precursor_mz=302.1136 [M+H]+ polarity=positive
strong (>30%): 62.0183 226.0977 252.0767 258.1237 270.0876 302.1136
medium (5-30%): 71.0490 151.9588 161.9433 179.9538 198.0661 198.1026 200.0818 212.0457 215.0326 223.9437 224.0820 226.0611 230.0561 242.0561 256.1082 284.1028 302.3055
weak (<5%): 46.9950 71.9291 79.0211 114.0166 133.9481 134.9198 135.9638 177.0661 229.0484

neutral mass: 301.1063
formula: C15H15N3O4
precursor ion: C15H16N3O4+
fragments: 258.1237 C14H16N3O2+, 252.0767 C14H10N3O2+, 226.0977 C13H12N3O+
groups: carboxylic acid, methoxy, pyridine, pyrimidine
smiles: COCCCn1c(C(=O)O)cc2c(=O)n3ccccc3nc21
instrument: Orbitrap ID-X
collision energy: NCE 30
